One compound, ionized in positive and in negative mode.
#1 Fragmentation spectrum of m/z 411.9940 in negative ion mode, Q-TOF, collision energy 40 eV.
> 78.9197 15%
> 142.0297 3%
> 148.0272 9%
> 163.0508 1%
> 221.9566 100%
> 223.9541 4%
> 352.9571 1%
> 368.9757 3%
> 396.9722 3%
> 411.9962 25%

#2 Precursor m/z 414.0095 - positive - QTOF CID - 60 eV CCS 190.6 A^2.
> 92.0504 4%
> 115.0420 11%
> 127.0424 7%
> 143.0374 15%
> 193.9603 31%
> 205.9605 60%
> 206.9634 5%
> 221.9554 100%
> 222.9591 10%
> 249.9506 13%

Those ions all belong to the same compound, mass 413.0013 from 411.9940 as [M-H]-; 413.0022 from 414.0095 as [M+H]+.
FORMULA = C18H12BrN3O4
FRAGMENTS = from the [M+H]+ precursor, 249.9506 C10H5BrNO2+; 221.9554 C9H5BrNO+; 205.9605 C9H5BrN+; 193.9603 C8H5BrN+; 143.0374 C9H5NO+
SMILES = c1(C(=O)Nc2ccc3c(c2)oc(=O)n3C)c(O)cnc2c(Br)cccc12
NAME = 8-bromo-3-hydroxy-N-(3-methyl-2-oxo-2,3-dihydro-1,3-benzoxazol-6-yl)quinoline-4-carboxamide
